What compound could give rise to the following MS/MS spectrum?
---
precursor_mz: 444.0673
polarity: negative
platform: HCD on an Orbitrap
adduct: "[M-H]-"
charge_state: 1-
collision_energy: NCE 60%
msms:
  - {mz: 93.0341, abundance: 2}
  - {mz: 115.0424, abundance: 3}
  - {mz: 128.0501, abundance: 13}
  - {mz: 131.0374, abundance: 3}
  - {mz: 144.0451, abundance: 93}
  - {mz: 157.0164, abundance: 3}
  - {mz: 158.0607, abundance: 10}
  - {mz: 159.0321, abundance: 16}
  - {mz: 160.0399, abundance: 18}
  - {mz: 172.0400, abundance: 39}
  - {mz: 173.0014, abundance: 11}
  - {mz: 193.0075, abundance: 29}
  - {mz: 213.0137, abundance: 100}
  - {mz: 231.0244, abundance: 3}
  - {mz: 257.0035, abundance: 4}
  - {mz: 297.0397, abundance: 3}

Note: [M-H]- assumed; M = 444.0673 + 1.0073 = 445.0746 Da.
formula_candidates=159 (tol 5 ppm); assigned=C20H13F6NO4; error=-0.7 ppm; rdbe=12
Here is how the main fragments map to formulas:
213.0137 C8H3F6-, loss of C12H9NO4
193.0075 C8H2F5-, loss of C12H10FNO4
172.0400 C10H6NO2-, loss of C10H6F6O2
160.0399 C9H6NO2-, loss of C11H6F6O2
159.0321 C9H5NO2-, loss of C11H7F6O2
144.0451 C9H6NO-, loss of C11H6F6O3
128.0501 C9H6N-, loss of C11H6F6O4
Final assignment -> PROTAC ERRalpha ligand 2, C20H13F6NO4, COc1cc(C=C(C#N)C(=O)O)ccc1OCc1ccc(C(F)(F)F)cc1C(F)(F)F
